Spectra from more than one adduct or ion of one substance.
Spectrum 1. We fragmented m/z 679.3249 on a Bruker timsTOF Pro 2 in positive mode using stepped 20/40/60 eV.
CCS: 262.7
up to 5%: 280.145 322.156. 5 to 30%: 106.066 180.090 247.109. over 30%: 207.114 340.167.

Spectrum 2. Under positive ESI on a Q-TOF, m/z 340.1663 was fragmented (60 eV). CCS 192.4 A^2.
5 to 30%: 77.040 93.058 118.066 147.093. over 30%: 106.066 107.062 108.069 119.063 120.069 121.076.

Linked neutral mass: 339.1588 from 679.3249 as [2M+H]+; 339.1590 from 340.1663 as [M+H]+
Deduce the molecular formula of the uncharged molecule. C19H21N3O3. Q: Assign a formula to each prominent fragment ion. from the [2M+H]+ precursor, 340.167 C19H22N3O3+, 280.145 C17H18N3O+, 247.109 C13H15N2O3+, 207.114 C11H15N2O2+, 106.066 C7H8N+. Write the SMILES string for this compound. COCC(=O)Nc1ccc(NC2CCN(c3ccccc3)C2=O)cc1.
